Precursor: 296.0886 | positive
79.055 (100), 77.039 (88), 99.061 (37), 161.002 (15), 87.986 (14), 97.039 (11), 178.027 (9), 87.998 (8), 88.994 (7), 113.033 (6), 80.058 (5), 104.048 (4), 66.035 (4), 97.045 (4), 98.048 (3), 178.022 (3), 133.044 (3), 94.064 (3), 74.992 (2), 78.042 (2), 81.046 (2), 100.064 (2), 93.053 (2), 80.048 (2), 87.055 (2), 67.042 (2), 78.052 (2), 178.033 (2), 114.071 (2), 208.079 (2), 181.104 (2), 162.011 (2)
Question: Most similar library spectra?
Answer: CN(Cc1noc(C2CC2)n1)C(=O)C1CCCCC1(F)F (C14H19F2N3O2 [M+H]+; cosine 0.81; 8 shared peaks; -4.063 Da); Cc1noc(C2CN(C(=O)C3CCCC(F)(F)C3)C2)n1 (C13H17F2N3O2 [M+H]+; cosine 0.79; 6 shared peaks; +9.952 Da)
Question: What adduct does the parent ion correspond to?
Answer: [M+H]+
Question: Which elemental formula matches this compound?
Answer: C10H15F2N3O3S
Question: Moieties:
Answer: sulfonamide
Question: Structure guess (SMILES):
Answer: C1CC(NS(=O)(=O)c2c(N)noc2C)CCC1(F)F
Question: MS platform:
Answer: Bruker timsTOF Pro 2
Question: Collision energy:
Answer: 60 eV
